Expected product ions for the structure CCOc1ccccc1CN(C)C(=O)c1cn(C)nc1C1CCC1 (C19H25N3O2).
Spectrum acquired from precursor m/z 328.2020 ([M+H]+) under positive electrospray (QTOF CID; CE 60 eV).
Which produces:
[91.0547,999] = C7H7+; [135.0561,392] = C7H7N2O+; [107.0499,202] = C7H7O+; [77.0396,192] = C6H5+; [79.0554,106] = C6H7+; [115.0549,69] = C9H7+; [82.0297,45]
Collision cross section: 180.2
